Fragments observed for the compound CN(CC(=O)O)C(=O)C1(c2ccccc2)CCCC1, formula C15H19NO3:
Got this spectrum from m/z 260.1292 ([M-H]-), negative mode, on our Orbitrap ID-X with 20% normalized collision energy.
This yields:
TALL: 260.1287 [C15H18NO3-] 216.1388 [C14H18NO-] | MEDIUM: 146.0606 [C9H8NO-] 201.1154 [C13H15NO-] | SHORT: 111.0811 [C7H11O-] 159.1175
